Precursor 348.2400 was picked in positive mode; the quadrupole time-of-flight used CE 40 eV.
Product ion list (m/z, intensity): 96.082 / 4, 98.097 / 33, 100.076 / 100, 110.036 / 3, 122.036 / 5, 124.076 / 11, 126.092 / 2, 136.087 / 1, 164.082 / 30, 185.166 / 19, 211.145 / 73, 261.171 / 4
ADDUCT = [M+H]+
CANDIDATE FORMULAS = C18H29N5O2 (+1.7 ppm), C16H34N3O3P (-3.0 ppm), C16H28F3N5 (+8.8 ppm); 14 CHNOPSFCl formulas within 10 ppm
FORMULA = C18H29N5O2
FRAGMENTS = 211.145 C11H19N2O2+, 185.166 C10H21N2O+, 164.082 C8H10N3O+, 100.076 C5H10NO+, 98.097 C6H12N+
GROUPS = tertiary amine, urea, piperidine, morpholine, pyrazole
SMILES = O=C(Nc1cnn(CC2CC2)c1)N1CCCC(CN2CCOCC2)C1
NAME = (3S)-N-[1-(cyclopropylmethyl)-1H-pyrazol-4-yl]-3-[(morpholin-4-yl)methyl]piperidine-1-carboxamide
